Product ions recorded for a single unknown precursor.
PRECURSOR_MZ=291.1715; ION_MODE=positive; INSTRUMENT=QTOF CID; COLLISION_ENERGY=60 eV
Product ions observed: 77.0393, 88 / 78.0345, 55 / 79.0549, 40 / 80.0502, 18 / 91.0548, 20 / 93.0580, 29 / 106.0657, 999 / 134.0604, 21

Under [M+H]+, neutral M equals 291.1715 - 1.0073 = 290.1642 Da.
Of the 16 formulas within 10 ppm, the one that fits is C16H22N2O3 (+4.1 ppm, RDBE 7).
Taking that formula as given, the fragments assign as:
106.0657 C7H8N+, loss of C9H15NO3
79.0549 C6H7+, loss of C10H16N2O3
78.0345 C5H4N+, loss of C11H19NO3
77.0393 C6H5+, loss of C10H18N2O3
Fragments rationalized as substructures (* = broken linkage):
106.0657 *CCc1ccncc1
78.0345 *c1ccncc1
This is N-[(1R,3R)-3-hydroxy-7-oxaspiro[3.5]nonan-1-yl]-3-(pyridin-4-yl)propanamide (C16H22N2O3): c1cc(CCC(=O)NC2CC(O)C23CCOCC3)ccn1
